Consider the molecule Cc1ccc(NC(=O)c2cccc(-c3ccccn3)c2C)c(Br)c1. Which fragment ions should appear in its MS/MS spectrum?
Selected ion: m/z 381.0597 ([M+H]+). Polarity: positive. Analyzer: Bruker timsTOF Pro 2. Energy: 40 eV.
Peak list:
strong (>30%): 196.0763 [C13H10NO+]
medium (5-30%): 167.0735 [C12H9N+] 168.0811 [C12H10N+] 170.0971 [C12H12N+] 183.9760 [C7H7BrN+]
weak (<5%): 381.0603 [C20H18BrN2O+]
